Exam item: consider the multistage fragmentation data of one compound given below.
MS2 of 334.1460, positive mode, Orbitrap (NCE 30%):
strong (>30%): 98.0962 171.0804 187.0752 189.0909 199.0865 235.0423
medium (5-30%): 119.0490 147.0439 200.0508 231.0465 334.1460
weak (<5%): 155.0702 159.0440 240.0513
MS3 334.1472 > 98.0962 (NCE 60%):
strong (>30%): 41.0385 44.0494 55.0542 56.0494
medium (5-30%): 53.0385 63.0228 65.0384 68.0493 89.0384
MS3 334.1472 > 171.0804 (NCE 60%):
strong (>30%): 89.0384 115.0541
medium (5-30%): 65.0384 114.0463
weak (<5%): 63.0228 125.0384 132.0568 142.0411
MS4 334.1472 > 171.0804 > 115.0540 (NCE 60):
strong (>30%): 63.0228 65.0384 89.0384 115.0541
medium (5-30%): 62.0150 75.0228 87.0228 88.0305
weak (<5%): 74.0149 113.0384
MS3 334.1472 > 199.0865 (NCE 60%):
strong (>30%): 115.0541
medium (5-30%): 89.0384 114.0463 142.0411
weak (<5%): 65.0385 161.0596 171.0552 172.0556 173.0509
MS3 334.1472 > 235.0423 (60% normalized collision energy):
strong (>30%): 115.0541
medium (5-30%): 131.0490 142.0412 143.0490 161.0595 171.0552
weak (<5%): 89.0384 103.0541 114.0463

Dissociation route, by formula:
C18H24NO3S+ -(C12H12O3S)-> C6H12N+
C18H24NO3S+ -(C6H13NO2S)-> C12H11O+ -(C3H4O)-> C9H7+
C18H24NO3S+ -(C6H13N)-> C12H11O3S+
Which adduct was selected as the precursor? [M+H]+. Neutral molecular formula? C18H23NO3S. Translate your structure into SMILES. CCOc1ccc2cc(S(=O)(=O)N3CCCCCC3)ccc2c1.
